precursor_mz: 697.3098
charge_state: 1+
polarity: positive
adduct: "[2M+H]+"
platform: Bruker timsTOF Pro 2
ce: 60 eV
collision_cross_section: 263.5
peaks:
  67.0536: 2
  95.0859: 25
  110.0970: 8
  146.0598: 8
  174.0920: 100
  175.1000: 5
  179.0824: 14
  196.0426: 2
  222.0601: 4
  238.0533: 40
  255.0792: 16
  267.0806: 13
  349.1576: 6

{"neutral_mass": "348.1508", "formula": "C18H24N2O3S", "fragments": "238.0533 C11H12NO3S+, 174.0920 C11H12NO+, 95.0859 C7H11+", "smiles": "CC(=O)N1CCCc2ccc(S(=O)(=O)NCC3CC=CCC3)cc21"}
